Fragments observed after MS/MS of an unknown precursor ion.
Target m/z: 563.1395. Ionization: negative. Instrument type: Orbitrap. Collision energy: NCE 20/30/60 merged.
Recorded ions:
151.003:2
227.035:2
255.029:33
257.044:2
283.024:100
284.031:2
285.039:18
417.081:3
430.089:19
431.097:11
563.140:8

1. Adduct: [M-H]-
2. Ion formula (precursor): C26H27O14-
3. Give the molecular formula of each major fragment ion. 430.089 C21H18O10-; 283.024 C15H7O6-; 255.029 C14H7O5-
4. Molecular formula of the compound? C26H28O14
5. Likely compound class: Phenylpropanoids and polyketides > Flavonoids > Flavonoid glycosides
6. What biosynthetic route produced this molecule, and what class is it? Shikimates and Phenylpropanoids / Flavonoids
7. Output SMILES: CC1OC(Oc2cc(O)c3c(=O)c(OC4OCC(O)C(O)C4O)c(-c4ccc(O)cc4)oc3c2)C(O)C(O)C1O
8. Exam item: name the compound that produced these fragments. Kaenpferol 3-xyloside 7-rhamnoside
